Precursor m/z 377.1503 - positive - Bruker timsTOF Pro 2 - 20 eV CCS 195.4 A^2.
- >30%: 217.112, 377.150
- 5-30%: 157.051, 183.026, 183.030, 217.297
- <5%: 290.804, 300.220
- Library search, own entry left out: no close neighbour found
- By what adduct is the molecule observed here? [M+Na]+
- Formula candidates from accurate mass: C15H28FO6P (+0.9 ppm), C18H19FN6O (+1.8 ppm), C12H23F5N2O4 (+9.3 ppm); 61 CHNOPSFCl formulas within 10 ppm
- Chemical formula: C18H19FN6O
- Peak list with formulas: 217.112 C11H15FN2Na+; 183.030 C9H3N4O+; 183.026 C7H4N4NaO+
- Canonical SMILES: O=C(Nc1nc2ccccn2n1)NC1CCCN(c2ccccc2F)C1
